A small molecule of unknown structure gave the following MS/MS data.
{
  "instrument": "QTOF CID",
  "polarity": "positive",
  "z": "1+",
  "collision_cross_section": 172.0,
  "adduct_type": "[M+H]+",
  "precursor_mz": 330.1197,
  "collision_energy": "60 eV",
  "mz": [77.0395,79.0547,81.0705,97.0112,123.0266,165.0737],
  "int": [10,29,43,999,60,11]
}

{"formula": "C15H23NO3S2", "groups": "amide, sulfone, thiophene", "smiles": "CS(=O)(=O)CCCNC(=O)C1(c2cccs2)CCCCC1"}
